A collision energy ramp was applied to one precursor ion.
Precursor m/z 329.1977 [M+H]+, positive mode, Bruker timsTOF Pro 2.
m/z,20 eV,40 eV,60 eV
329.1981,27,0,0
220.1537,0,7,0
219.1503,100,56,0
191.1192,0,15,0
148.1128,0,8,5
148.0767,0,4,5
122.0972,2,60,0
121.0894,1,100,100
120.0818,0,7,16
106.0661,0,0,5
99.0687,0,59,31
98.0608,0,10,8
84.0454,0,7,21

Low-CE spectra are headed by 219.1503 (C13H19N2O+); high-CE spectra are headed by 121.0894 (C8H11N+).
Formula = C18H24N4O2
Smiles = Cc1cc(C)nc(CN2CCOC(C)C2c2nc(C3CC3)no2)c1
Name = (2R,3S)-3-(3-cyclopropyl-1,2,4-oxadiazol-5-yl)-4-[(4,6-dimethylpyridin-2-yl)methyl]-2-methylmorpholine
